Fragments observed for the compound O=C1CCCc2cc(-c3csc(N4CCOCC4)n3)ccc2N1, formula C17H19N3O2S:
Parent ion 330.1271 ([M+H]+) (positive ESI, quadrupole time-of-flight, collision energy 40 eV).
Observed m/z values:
Mass: 162.038; 185.084; 200.053; 218.064; 230.074; 268.091; 272.087; 274.101; 284.085; 285.092; 286.101; 330.127
Relative: 9; 4; 7; 11; 9; 4; 4; 5; 6; 5; 42; 100
